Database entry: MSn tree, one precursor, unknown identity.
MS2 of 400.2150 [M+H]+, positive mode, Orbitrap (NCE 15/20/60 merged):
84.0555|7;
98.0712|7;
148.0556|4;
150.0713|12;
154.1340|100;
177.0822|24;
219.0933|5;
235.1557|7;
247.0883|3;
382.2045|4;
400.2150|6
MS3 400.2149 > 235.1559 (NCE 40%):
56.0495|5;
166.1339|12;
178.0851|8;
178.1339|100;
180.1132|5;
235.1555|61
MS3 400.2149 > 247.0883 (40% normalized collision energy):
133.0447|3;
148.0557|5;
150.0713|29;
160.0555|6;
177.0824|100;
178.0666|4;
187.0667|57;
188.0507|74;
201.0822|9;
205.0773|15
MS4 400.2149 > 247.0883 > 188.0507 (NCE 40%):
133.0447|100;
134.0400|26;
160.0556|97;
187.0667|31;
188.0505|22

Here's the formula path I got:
C21H27FN5O2+ -(C9H8FNO)-> C12H19N4O+
C21H27FN5O2+ -(C8H15N3)-> C13H12FN2O2+ -(C2H5NO)-> C11H7FNO+
Molecular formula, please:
C21H26FN5O2
Best-matching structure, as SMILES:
CC(=O)NC(Cc1c[nH]c2cc(F)ccc12)C(=O)Nc1cc(CC(C)(C)C)[nH]n1
Proper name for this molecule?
N-[3-(2,2-dimethylpropyl)-1H-pyrazol-5-yl]-2-acetamido-3-(6-fluoro-1H-indol-3-yl)propanamide
